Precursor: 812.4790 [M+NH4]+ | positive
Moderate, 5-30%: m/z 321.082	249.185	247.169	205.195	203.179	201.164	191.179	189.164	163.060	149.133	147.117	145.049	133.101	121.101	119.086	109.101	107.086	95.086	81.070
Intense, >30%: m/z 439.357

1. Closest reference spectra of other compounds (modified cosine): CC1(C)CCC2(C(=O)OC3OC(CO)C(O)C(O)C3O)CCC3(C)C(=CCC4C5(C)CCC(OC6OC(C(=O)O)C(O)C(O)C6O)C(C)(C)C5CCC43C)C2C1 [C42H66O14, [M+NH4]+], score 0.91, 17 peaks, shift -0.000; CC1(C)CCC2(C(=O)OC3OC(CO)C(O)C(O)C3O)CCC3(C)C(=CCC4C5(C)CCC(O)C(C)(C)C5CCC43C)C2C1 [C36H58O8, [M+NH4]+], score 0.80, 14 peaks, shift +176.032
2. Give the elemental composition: C42H66O14
3. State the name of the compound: Zingibroside R1
4. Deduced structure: CC1(C)CCC2(C(=O)O)CCC3(C)C(=CCC4C5(C)CCC(OC6OC(C(=O)O)C(O)C(O)C6OC6OC(CO)C(O)C(O)C6O)C(C)(C)C5CCC43C)C2C1
5. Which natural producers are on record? Hedera taurica, Panax japonicus
6. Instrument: Orbitrap ID-X, MSn scans merged into one pseudo-MS2
7. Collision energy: NCE 15/20/40/60 merged
